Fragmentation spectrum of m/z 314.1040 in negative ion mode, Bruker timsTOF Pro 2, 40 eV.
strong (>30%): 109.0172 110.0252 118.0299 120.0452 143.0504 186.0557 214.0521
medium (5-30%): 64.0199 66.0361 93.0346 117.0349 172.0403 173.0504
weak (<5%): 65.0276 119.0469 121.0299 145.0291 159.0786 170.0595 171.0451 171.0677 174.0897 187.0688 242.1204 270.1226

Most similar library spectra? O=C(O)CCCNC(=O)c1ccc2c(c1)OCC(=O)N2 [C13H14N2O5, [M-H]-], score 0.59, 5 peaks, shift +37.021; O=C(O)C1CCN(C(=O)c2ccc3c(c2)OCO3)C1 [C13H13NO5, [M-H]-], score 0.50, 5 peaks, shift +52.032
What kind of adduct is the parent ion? [M-H]-
Candidate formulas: C17H17NO5 (+1.9 ppm), C11H22ClNO7 (+8.9 ppm), C10H17F4N5S (-8.9 ppm), C10H22NO8P (+9.4 ppm); 45 CHNOPSFCl formulas within 10 ppm
State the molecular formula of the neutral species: C17H17NO5
Write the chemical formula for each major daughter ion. 143.0504 C10H7O-, 110.0252 C5H4NO2-, 109.0172 C5H3NO2-
Moieties: carboxylic acid, amide, benzene ring, furan
What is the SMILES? CC1(C)CC(NC(=O)c2ccc(C(=O)O)o2)c2ccccc2O1
